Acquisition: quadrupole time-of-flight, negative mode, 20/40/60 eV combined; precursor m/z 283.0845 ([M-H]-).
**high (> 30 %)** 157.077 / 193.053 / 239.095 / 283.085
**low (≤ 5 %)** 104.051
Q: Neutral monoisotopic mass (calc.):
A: 284.0928
Q: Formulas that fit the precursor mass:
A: C11H13FN4O4 (-1.1 ppm), C13H17ClN2O3 (-3.5 ppm), C12H14F2N4S (+3.7 ppm), C10H20O7S (-4.2 ppm), C9H18FN2O5P (-6.9 ppm); 33 CHNOPSFCl formulas within 10 ppm
Q: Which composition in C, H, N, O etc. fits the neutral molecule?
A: C13H17ClN2O3
Q: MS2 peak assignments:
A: 239.095 C12H16ClN2O-, 193.053 C10H10ClN2-, 157.077 C10H9N2-
Q: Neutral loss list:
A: CO2 (carbon dioxide) to 239.095
Q: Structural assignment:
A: O(CC)C1CCCN(c2ncc(C(=O)O)cc2Cl)C1
